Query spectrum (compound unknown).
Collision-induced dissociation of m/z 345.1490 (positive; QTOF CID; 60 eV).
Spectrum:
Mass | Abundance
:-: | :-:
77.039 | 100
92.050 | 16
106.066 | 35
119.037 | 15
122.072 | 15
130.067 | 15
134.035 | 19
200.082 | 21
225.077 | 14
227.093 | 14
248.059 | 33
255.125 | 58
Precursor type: [M+Na]+
Composition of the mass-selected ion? C16H20F2N4NaO+
What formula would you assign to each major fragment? 255.125 C14H15N4O+; 227.093 C12H11N4O+; 200.082 C11H10N3O+; 106.066 C7H8N+; 77.039 C6H5+
Peak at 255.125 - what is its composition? C14H15N4O+
Molecular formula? C16H20F2N4O
Which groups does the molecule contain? amide, tertiary amine, pyridine, piperidine, imidazole
Give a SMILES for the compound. Cc1ccn2cc(C(=O)NC3CCN(CC(F)F)CC3)nc2c1
What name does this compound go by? N-[1-(2,2-difluoroethyl)piperidin-4-yl]-7-methylimidazo[1,2-a]pyridine-2-carboxamide
